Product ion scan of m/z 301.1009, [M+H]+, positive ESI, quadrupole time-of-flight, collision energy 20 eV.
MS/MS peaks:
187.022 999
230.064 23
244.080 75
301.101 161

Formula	C16H16N2O2S
Fragments	244.080 C14H14NOS+, 187.022 C11H7OS+
Smiles	CN1CCN(C(=O)c2cscc2-c2ccccc2)CC1=O
